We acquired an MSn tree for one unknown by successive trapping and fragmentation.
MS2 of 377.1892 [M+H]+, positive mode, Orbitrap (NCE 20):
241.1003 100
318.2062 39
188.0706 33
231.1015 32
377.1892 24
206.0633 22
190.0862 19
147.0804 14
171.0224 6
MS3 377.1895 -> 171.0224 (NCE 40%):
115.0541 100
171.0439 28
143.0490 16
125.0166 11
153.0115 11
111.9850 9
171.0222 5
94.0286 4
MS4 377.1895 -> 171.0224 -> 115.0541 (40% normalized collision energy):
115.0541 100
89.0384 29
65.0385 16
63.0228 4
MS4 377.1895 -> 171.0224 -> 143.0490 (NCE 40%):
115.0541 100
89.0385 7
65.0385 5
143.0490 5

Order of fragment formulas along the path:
C20H29N2O3S+ -(C14H22O)-> C6H7N2O2S+
What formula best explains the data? C20H28N2O3S
Exam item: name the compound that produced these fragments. pentyl 6-methyl-4-[2-(propyloxy)phenyl]-2-thioxo-1,2,3,4-tetrahydropyrimidine-5-carboxylate
Can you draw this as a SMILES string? CCCCCOC(=O)C1=C(C)NC(=S)NC1c1ccccc1OCCC
